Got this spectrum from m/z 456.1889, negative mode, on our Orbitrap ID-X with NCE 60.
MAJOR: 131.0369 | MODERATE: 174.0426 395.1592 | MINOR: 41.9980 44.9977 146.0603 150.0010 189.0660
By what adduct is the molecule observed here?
[M+HCOO]-
Parent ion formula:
C22H26N5O6-
Formula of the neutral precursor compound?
C21H25N5O4
double_bond_equivalents:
12
Give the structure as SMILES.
COc1ccc2cc(C(=O)NC3CCN(c4cn(C)c(=O)n(C)c4=O)CC3)[nH]c2c1
